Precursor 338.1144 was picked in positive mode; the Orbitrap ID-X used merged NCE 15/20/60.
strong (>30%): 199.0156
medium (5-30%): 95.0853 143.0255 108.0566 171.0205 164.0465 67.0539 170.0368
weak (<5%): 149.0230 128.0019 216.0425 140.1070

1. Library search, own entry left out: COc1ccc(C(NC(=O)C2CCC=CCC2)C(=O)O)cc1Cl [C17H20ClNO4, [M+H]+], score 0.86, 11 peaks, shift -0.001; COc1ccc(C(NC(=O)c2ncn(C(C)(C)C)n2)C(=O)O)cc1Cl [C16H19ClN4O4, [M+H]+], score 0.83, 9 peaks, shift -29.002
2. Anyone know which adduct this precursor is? [M+H]+
3. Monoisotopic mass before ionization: 337.1081
4. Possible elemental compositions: C13H18F3N3O2S (-0.2 ppm), C12H21Cl2N5O2 (-0.3 ppm), C10H17ClFN7O3 (+1.7 ppm), C17H20ClNO4 (-2.9 ppm); 32 CHNOPSFCl formulas within 5 ppm
5. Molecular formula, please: C17H20ClNO4
6. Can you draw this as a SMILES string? C(C(=O)NC(C(=O)O)c1ccc(OC)c(Cl)c1)C1=CCCCC1
